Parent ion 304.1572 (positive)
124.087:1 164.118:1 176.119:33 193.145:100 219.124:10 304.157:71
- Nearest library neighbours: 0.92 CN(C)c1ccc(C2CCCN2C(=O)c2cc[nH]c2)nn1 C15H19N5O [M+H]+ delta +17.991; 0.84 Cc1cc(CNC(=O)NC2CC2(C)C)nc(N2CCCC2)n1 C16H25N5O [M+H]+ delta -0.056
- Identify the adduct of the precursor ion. [M+H]+
- Possible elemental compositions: C15H18FN5O (+1.3 ppm), C11H23F2NO6 (+1.9 ppm), C9H23ClFN5O3 (+8.5 ppm), C11H24ClF2N3O2 (-8.5 ppm); 23 CHNOPSFCl formulas within 10 ppm
- Identify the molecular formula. C15H18FN5O
- Which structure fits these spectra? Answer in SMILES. CN(C)c1ccc(C2CCCN2C(=O)c2cc(F)c[nH]2)nn1
- Identify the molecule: 6-[1-(4-fluoro-1H-pyrrole-2-carbonyl)pyrrolidin-2-yl]-N,N-dimethylpyridazin-3-amine
- Instrument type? Bruker timsTOF Pro 2
- Which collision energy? 20 eV
- Collision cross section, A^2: 170.0
